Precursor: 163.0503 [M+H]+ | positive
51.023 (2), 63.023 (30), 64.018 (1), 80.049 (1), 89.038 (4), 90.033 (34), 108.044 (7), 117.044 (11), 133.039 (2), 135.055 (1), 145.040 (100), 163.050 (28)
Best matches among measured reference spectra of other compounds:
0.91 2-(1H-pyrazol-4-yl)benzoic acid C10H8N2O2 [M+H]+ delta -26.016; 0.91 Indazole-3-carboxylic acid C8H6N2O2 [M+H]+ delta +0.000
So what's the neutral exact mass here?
162.0429
State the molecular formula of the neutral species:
C8H6N2O2
Elemental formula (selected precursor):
C8H7N2O2+
Q: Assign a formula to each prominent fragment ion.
145.040 C8H5N2O+, 117.044 C7H5N2+
Neutral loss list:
H2O (water) to 145.040, CH2O2 (formic acid (or H2O + CO)) to 117.044
What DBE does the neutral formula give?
7
Canonical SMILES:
O=C(O)c1ccc2cccnn12
MS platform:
Orbitrap ID-X
CE:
merged NCE 20/30/60
